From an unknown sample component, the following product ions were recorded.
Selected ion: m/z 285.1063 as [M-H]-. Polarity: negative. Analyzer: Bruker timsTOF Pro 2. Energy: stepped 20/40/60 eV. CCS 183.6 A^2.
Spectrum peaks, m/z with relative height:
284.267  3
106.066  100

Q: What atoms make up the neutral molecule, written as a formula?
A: C16H18N2OS
Q: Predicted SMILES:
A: CSc1ccc(CNC(=O)Cc2ccncc2C)cc1
Q: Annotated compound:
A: 2-(3-methylpyridin-4-yl)-N-{[4-(methylsulfanyl)phenyl]methyl}acetamide
